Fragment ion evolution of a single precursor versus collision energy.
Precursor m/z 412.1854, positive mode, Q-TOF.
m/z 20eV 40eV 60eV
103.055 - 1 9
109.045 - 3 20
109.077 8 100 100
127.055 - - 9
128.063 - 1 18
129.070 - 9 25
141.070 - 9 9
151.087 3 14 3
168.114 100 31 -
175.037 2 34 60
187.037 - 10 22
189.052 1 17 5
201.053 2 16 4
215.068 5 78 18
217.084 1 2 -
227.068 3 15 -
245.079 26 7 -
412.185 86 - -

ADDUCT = [M+H]+
FORMULA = C20H24F3N3O3
SMILES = Cc1nn(C)cc1CCC(=O)NC1(c2cccc(OC(F)(F)F)c2)CCOCC1
